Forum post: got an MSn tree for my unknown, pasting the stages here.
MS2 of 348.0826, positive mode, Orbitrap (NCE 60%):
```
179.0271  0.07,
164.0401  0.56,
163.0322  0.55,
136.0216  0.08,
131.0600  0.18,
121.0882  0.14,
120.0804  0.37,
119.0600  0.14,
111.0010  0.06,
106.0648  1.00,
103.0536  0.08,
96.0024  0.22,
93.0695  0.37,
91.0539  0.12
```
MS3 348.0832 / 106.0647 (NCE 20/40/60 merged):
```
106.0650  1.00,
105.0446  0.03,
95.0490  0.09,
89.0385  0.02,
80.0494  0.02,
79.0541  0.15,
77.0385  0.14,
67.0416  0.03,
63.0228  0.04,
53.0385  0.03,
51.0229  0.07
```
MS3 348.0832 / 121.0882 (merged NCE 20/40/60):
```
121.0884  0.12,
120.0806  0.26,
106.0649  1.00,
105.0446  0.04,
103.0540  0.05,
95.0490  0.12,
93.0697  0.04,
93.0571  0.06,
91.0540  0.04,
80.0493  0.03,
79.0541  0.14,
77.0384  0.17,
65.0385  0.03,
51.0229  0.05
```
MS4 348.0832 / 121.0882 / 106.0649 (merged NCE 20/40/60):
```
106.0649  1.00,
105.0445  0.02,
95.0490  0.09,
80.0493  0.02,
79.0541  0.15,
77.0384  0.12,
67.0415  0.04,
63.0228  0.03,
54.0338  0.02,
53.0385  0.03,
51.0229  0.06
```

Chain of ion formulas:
C16H18N3O2S2+, minus C9H10N2O2S2 gives C7H8N+
C16H18N3O2S2+, minus C8H7N2O2S2 gives C8H11N+, minus CH3 gives C7H8N+
Adduct	[M+H]+
Formula	C16H17N3O2S2
Smiles	CCc1ccc(NS(=O)(=O)c2cc(-c3ccn[nH]3)sc2C)cc1
